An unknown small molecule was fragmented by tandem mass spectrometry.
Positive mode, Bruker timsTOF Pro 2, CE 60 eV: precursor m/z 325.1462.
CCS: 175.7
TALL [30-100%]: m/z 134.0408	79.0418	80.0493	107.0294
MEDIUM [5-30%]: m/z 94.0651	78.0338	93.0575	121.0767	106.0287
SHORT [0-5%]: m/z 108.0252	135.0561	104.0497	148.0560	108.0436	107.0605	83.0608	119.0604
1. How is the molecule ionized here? [M+H]+
2. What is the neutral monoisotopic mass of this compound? 324.1386
3. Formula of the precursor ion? C18H18FN4O+
4. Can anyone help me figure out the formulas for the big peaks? 134.0408 C8H5FN+; 107.0294 C7H4F+; 80.0493 C5H6N+
5. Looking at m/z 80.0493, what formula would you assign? C5H6N+
6. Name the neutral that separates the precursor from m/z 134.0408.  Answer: C10H13N3O
7. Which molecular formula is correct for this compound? C18H17FN4O
8. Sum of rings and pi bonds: 12
9. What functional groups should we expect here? amide; tertiary amine; nitrile; benzene ring; pyridine; piperazine; aryl fluoride
10. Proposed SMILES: N#Cc1cc(CN2CCN(C(=O)c3ccncc3)CC2)ccc1F
